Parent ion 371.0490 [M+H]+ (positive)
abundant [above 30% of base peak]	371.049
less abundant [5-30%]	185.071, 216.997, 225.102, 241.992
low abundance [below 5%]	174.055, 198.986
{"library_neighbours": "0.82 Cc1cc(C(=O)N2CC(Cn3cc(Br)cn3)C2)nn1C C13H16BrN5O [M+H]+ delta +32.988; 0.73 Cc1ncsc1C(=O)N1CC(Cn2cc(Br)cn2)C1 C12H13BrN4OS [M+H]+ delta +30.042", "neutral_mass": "370.0429", "formula": "C17H15BrN4O", "precursor_ion": "C17H16BrN4O+", "fragments": "241.992 C8H9BrN3O+; 225.102 C14H13N2O+; 198.986 C7H8BrN2+; 185.071 C11H9N2O+", "rdbe": "12", "smiles": "O=C(c1ccc2ccccc2n1)N1CC(Cn2cc(Br)cn2)C1", "instrument": "Orbitrap ID-X", "collision_energy": "NCE 20"}
